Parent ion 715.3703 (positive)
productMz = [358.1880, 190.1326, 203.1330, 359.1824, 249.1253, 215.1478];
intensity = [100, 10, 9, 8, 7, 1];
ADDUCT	[2M+H]+
FORMULA	C18H23N5O3
PRECURSOR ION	C36H47N10O6+
RDBE	10
GROUPS	amide, methoxy, pyrrolidine
SMILES	COCc1nc(C(=O)N2CC(c3nc(C4CC4)n[nH]3)C(C3CC3)C2)co1
INSTRUMENT	Bruker timsTOF Pro 2
COLLISION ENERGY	20/40/60 eV combined
CCS	262.1
